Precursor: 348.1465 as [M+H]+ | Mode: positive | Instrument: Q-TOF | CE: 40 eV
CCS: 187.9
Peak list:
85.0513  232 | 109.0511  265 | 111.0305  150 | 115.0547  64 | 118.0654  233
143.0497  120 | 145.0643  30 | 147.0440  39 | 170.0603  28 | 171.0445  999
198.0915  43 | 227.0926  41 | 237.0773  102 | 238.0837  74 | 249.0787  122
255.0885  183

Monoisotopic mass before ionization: 347.1382
Write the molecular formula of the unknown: C19H17N5O2
SMILES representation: CC1=C(C(=O)Nc2ccccc2)C(c2cccc(O)c2)n2ncnc2N1
